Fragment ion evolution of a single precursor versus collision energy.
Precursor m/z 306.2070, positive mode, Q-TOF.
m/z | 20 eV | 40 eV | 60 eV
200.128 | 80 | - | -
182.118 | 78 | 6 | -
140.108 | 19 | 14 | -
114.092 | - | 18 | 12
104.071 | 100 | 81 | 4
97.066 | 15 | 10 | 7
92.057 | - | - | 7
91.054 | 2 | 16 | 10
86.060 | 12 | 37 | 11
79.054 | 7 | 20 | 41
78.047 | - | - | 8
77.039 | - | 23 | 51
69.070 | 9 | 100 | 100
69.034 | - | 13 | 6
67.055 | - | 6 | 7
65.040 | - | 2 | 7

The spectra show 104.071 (C4H10NO2+) as the strongest signal at low energy, with 69.070 (C5H9+) taking its place at high energy.
Which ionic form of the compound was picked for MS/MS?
[M+H]+
Top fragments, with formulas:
200.128 C10H18NO3+, 182.118 C10H16NO2+, 140.108 C8H14NO+, 114.092 C6H12NO+, 104.071 C4H10NO2+, 97.066 C6H9O+, 91.054 C7H7+, 86.060 C4H8NO+
Which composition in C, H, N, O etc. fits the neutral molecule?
C18H27NO3
Structure, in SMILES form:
C#CCC1(COC(=O)CC(C)NC(=O)C2CCCC2)CCC1
